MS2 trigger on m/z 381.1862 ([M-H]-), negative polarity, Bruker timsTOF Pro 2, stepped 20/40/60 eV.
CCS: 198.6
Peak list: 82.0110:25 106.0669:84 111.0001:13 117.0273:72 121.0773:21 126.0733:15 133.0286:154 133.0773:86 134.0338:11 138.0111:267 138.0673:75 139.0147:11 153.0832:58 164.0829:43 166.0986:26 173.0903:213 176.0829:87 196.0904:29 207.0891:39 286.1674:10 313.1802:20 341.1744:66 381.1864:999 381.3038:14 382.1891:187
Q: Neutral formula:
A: C17H24F2N6O2
Q: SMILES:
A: n1c(COC)nn2c1CCC(NC(=O)c1cnn(CC(C)C)c1C(F)F)C2
